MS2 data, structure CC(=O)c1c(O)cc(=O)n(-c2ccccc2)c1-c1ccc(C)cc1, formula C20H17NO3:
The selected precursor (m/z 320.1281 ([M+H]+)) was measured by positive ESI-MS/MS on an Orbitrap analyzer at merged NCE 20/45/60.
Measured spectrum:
STRONG: m/z 320.1278, 118.0649, 160.0755
MEDIUM: m/z 228.0654, 186.0548
WEAK: m/z 67.0177, 204.0654
